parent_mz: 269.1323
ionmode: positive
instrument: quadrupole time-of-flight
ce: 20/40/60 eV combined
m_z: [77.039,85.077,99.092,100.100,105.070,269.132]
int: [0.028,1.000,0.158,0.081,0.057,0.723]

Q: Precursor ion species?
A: [M+H]+
Q: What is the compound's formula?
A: C13H20N2O2S
Q: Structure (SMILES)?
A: CCc1ccccc1S(=O)(=O)N1CCNCC1C
